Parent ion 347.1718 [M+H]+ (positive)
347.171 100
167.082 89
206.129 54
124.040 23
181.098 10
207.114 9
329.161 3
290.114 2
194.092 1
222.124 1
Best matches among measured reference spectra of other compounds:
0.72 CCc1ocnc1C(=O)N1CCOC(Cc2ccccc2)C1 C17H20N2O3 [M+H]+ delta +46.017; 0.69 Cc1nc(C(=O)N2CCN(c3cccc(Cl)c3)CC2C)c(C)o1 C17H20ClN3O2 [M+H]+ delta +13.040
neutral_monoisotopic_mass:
346.1641
Molecular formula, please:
C17H22N4O4
Best-matching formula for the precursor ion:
C17H23N4O4+
Please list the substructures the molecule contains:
amide; piperazine
Elucidated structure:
CCc1ocnc1C(=O)N1CCN(C(=O)c2ncoc2CC)C(C)C1
Instrument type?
Bruker timsTOF Pro 2
Energy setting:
20 eV
CCS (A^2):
175.8
